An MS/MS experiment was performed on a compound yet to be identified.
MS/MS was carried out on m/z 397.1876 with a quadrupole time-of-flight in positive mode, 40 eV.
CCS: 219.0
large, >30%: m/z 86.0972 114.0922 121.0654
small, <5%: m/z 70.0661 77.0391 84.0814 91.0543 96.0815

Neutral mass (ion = [M+H]+): 397.1876 - 1.0073 = 396.1803 Da.
My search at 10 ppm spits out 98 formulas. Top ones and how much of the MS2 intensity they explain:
C14H24N10O2S -0.3 ppm, 100%
C21H24N4O4 +1.4 ppm, 100%
C18H25FN4O5 -1.5 ppm, 100%
C11H22F2N10O4 +2.4 ppm, 100%
C19H29N2O5P -2.7 ppm, 100%
Tied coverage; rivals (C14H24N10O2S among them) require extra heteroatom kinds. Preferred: C21H24N4O4, +1.4 ppm, RDBE 12.
Can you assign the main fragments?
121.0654 C8H9O+, loss of C13H16N4O3; methoxybenzyl
114.0922 C6H12NO+, loss of C15H13N3O3
96.0815 C6H10N+, loss of C15H15N3O4
86.0972 C5H12N+, loss of C16H13N3O4
84.0814 C5H10N+, loss of C16H15N3O4
Observed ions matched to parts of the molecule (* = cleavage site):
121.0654 *Cc1ccc(OC)cc1
114.0922 *C1CN(C)CC(C)O1
86.0972 *CN(C)CC(*)C
84.0814 *CN(C)CC(*)C
The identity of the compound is COc1ccc(COc2ccc(-c3noc(C4CN(C)CC(C)O4)n3)cn2)cc1, formula C21H24N4O4.
